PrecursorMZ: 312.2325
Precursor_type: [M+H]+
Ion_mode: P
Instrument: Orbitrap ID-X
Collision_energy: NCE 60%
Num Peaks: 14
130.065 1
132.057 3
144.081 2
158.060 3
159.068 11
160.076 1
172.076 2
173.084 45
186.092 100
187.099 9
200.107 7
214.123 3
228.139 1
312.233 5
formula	C21H29NO
name	(Z)-1-Methyl-2-(undec-6-enyl)quinolin-4(1H)-one
smiles	CCCCC=CCCCCCc1cc(=O)c2ccccc2n1C
reported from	Tetradium ruticarpum
